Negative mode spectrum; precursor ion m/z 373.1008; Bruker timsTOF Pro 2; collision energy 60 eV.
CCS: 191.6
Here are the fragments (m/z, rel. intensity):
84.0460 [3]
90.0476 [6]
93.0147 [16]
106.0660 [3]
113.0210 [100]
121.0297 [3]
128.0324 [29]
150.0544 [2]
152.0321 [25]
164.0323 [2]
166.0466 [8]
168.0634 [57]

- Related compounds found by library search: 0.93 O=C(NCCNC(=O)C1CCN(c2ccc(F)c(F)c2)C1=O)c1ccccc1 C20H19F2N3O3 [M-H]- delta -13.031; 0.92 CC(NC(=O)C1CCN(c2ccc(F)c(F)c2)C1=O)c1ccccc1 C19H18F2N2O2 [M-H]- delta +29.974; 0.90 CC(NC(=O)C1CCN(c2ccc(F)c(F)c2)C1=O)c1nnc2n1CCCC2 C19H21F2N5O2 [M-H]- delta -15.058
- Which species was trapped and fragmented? [M-H]-
- Provide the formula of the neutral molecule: C19H16F2N2O4
- Main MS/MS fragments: 168.0634 C9H8F2N-; 152.0321 C8H4F2N-; 128.0324 C6H4F2N-; 113.0210 C6H3F2-; 93.0147 C6H2F-
- Sum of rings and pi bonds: 12
- Which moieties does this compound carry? carboxylic acid; amide; lactam; benzene ring; aryl fluoride
- Inferred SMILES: O=C(O)c1ccc(CNC(=O)C2CCN(c3ccc(F)c(F)c3)C2=O)cc1
- Title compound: 4-({[1-(3,4-difluorophenyl)-2-oxopyrrolidin-3-yl]formamido}methyl)benzoic acid
